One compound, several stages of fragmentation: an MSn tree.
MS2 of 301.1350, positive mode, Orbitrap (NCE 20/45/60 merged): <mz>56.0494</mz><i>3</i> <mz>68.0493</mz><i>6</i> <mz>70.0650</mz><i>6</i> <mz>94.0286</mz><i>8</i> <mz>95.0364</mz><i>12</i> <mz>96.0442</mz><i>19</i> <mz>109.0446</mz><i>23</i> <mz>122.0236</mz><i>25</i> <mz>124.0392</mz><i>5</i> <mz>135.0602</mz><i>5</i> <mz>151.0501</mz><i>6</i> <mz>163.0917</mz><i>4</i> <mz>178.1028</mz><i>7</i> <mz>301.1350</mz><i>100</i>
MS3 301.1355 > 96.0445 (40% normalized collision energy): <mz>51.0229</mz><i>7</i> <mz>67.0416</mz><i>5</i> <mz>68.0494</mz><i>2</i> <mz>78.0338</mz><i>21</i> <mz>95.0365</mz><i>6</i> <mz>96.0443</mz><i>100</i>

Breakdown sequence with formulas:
C17H18FN2O2+ -(C12H12FNO)-> C5H6NO+
What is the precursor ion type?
[M+H]+
Neutral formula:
C17H17FN2O2
Structure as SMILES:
O=C(c1cc[nH]c(=O)c1)N1CCC(Cc2ccc(F)cc2)C1
